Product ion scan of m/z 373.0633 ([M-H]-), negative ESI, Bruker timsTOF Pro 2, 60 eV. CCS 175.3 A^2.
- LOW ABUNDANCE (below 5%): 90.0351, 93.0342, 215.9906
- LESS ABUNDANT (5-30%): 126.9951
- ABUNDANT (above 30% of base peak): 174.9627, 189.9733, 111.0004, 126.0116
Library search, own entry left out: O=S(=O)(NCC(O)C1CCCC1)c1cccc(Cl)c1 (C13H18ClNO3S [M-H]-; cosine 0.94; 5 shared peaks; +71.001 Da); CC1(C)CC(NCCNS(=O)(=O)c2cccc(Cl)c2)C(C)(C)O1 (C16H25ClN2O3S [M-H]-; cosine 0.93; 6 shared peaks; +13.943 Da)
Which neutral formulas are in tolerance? C15H19ClN2O5S (+0.7 ppm), C15H20FN2O2PS2 (+4.8 ppm), C12H19FO10S (+6.1 ppm), C11H23N2O6PS2 (-7.9 ppm); 178 CHNOPSFCl formulas within 10 ppm
What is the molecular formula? C15H19ClN2O5S
Assign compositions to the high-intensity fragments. 189.9733 C6H5ClNO2S-, 174.9627 C6H4ClO2S-, 126.9951 C6H4ClO-, 111.0004 C6H4Cl-
Present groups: carboxylic acid; amide; sulfonamide; benzene ring; aryl chloride
What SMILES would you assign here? NC(=O)CC1CCCN(S(=O)(=O)c2ccc(C(=O)O)c(Cl)c2)CC1
